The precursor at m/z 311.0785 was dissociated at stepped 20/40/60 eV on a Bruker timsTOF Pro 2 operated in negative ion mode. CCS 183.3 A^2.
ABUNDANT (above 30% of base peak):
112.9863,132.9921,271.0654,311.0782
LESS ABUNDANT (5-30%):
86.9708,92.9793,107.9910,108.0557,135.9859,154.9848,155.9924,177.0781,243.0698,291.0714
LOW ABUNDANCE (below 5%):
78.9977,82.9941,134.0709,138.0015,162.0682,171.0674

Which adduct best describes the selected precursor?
[M-H]-
Give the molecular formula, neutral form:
C13H14F2N4OS
Best-matching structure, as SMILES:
Cc1nc2n(n1)CC(NC(=O)c1ccsc1C(F)F)CC2
